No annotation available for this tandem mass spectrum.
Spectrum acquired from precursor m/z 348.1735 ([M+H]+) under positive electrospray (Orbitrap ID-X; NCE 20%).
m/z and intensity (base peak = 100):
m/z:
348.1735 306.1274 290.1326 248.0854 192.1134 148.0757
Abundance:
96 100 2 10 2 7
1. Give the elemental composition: C18H25N3O2S
2. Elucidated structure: CC(C)Sc1nc(N2CCOCC2)c2c(c1C#N)CC(C)(C)OC2
